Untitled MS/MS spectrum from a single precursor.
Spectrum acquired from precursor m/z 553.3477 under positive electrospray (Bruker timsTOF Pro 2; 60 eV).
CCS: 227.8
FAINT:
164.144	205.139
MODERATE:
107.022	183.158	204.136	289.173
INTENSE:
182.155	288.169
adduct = [2M+Na]+
neutral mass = 265.1790
formula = C14H23N3O2
smiles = Cc1nnc(C2CC(O)CN2CC2CCCCC2)o1
